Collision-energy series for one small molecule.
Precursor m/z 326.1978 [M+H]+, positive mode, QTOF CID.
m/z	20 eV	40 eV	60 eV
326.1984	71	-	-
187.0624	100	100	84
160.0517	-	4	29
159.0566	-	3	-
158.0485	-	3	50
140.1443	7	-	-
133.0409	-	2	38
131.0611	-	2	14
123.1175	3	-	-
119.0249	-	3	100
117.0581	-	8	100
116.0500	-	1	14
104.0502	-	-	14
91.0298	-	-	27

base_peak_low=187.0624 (C9H7N4O+); base_peak_high=119.0249 (C6H3N2O+)
Q: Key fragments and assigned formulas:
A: 187.0624 C9H7N4O+, 133.0409 C7H5N2O+, 119.0249 C6H3N2O+, 117.0581 C8H7N+, 104.0502 C7H6N+, 91.0298 C5H3N2+
Q: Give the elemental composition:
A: C18H23N5O
Q: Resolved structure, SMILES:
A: C(C)(C)C1N(C(=O)Nc2ccc(-n3cccn3)nc2)CC12CCC2
